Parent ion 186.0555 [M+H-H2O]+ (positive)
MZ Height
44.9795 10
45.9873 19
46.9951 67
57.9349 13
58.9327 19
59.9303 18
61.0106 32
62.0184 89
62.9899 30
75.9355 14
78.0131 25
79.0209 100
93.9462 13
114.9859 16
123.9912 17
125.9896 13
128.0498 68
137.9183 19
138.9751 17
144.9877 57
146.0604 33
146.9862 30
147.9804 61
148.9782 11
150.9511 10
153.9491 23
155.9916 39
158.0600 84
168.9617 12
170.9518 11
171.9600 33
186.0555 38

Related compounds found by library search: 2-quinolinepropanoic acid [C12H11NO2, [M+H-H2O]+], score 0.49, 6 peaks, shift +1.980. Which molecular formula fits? C11H9NO3. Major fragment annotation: 158.0600 C10H8NO+, 146.0604 C9H8NO+, 128.0498 C9H6N+. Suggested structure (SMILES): O=C(O)Cn1ccc2ccccc2c1=O. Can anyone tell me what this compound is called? 2-(1-OXOISOQUINOLIN-2(1H)-YL)ACETIC ACID. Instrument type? Orbitrap ID-X. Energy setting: NCE 15/20/60 merged.
